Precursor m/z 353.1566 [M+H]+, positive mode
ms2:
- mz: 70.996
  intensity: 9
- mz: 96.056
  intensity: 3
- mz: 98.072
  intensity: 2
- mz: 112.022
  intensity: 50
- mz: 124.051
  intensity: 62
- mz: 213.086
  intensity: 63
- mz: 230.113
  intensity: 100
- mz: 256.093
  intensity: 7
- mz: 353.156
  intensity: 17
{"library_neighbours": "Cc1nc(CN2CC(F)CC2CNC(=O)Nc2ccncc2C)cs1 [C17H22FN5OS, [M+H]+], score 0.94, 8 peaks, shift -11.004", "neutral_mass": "352.1482", "formula": "C15H21FN6OS", "fragments": "256.093 C11H15FN3OS+, 230.113 C10H17FN3S+, 213.086 C10H14FN2S+, 124.051 C5H6N3O+", "smiles": "Cc1nc(CN2CC(F)CC2CNC(=O)Nc2ccnn2C)cs1", "instrument": "Bruker timsTOF Pro 2", "collision_energy": "stepped 20/40/60 eV", "ccs": "181.7"}
